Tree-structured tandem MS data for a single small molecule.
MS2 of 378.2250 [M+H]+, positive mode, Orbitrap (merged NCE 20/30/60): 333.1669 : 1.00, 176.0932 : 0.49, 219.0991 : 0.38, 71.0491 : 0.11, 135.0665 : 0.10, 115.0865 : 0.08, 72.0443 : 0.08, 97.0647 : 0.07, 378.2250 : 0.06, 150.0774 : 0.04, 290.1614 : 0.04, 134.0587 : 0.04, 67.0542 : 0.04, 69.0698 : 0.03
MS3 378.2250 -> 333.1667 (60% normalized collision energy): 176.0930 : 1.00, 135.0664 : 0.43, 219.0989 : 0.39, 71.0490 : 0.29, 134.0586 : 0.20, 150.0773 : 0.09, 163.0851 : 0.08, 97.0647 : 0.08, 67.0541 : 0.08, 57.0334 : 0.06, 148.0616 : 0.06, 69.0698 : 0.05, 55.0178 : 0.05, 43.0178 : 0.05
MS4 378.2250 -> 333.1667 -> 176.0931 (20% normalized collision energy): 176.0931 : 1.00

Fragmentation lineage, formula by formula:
C17H28N7O3+ -(C2H7N)-> C15H21N6O3+ -(C7H11NO3)-> C8H10N5+
{"formula": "C17H27N7O3", "smiles": "CN(C)C(=O)NCCN(C)c1ncnc2c1ncn2CC(O)C1CCCO1"}
